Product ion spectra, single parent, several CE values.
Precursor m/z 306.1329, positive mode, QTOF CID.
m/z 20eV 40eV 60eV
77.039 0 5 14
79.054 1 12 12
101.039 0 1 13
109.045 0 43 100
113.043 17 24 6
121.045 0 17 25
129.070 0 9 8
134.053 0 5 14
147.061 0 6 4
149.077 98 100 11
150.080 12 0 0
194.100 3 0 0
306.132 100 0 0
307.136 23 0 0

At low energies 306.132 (C17H21FNOS+) dominates the spectrum; 109.045 (C7H6F+) does so at high energies.
Adduct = [M+H-H2O]+
Fragments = 149.077 C10H10F+; 134.053 C9H7F+; 121.045 C8H6F+; 109.045 C7H6F+; 101.039 C8H5+; 79.054 C6H7+; 77.039 C6H5+
Formula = C17H22FNO2S
Smiles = OC1(CNC(=O)C2(c3cccc(F)c3)CCC2)CCSCC1
